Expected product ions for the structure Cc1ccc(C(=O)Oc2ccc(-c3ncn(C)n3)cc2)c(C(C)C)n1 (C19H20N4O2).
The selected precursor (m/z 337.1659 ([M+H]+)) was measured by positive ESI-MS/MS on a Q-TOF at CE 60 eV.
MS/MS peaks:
strong (>30%): 120.0817
medium (5-30%): 107.0738 134.0974 92.0501 148.0769 176.0826 106.0659 144.0815
Ion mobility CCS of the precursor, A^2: 192.2
